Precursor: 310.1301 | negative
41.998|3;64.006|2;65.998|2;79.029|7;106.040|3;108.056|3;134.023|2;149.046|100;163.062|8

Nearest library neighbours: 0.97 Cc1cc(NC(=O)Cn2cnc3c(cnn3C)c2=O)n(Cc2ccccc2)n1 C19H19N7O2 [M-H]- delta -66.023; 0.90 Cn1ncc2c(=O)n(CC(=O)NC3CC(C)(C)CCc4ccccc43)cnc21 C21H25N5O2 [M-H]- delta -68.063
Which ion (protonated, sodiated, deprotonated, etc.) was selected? [M-H]-
Molecular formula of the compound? C16H17N5O2
What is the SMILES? n1(C)ncc2c(=O)n(CC(=O)Nc3ccc(C)c(C)c3)cnc21
Instrument: Orbitrap ID-X
Which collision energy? NCE 60
